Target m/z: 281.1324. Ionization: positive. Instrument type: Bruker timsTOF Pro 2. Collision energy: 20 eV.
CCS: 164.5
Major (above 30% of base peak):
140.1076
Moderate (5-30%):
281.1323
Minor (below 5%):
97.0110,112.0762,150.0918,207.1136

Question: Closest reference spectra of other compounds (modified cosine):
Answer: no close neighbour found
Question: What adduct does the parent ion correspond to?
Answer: [M+H]+
Question: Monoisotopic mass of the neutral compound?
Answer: 280.1245
Question: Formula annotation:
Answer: C14H20N2O2S
Question: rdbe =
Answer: 6
Question: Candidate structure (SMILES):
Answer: O=C(NCc1cccs1)C1(N2CCOCC2)CCC1
